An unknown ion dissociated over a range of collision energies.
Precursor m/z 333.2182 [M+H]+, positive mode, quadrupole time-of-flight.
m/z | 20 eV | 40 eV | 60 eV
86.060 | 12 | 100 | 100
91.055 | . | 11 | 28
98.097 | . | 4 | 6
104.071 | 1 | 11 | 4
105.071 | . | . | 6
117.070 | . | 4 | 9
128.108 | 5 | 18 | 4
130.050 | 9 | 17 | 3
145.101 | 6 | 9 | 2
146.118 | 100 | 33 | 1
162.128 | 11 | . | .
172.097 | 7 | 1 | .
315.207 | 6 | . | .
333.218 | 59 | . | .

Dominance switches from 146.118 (C7H16NO2+) to 86.060 (C4H8NO+) across the collision energy range.
fragments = 162.128 C11H16N+, 146.118 C7H16NO2+, 128.108 C7H14NO+, 91.055 C7H7+, 86.060 C4H8NO+
formula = C19H28N2O3
name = N-[(1-benzylcyclopropyl)methyl]-3-(2-hydroxypropyl)morpholine-4-carboxamide
smiles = CC(O)CC1COCCN1C(=O)NCC1(Cc2ccccc2)CC1
